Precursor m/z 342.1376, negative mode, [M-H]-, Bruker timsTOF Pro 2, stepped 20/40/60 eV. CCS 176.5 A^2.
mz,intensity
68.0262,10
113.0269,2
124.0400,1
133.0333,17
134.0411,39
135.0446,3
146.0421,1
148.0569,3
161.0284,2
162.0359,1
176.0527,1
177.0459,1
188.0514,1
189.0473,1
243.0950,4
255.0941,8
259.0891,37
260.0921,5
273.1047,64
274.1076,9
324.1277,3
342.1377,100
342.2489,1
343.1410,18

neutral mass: 343.1445
fragments: 273.1047 C15H14FN2O2-; 259.0891 C14H12FN2O2-; 134.0411 C8H5FN-
formula: C17H18FN5O2
rdbe: 11
groups: amide; alcohol; benzene ring; indole; piperidine; aryl fluoride
smiles: O=C(c1cc2cc(F)ccc2[nH]1)N1CCCC(O)(Cn2ccnn2)C1
name: 1-(5-fluoro-1H-indole-2-carbonyl)-3-[(1H-1,2,3-triazol-1-yl)methyl]piperidin-3-ol
